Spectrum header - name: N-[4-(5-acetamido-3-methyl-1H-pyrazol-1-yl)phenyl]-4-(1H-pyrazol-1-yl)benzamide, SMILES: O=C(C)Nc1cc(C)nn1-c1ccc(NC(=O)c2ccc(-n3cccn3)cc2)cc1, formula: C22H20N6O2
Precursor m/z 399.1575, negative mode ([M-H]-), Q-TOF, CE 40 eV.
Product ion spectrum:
143.0605:399
172.0534:65
173.0478:71
212.0820:151
213.0786:360
237.0772:220
255.0894:999
276.1016:102
289.1094:555
315.1137:81
316.1210:631
317.1135:73
330.1386:74
354.1355:68
357.1451:456
399.1571:656
